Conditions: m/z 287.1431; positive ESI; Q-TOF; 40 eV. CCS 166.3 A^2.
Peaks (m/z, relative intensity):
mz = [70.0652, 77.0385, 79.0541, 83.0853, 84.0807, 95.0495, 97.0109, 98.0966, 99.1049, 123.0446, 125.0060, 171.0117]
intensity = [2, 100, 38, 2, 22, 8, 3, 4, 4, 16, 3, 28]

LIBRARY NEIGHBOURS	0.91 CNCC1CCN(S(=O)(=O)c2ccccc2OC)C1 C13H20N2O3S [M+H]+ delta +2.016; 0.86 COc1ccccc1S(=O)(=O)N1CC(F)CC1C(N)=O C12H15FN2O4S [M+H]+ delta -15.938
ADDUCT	[M+H]+
NEUTRAL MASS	286.1351
FORMULA	C13H22N2O3S
DIAGNOSTIC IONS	77.0385 = phenyl
SMILES	CCC(N)(CC)CNS(=O)(=O)c1ccccc1OC
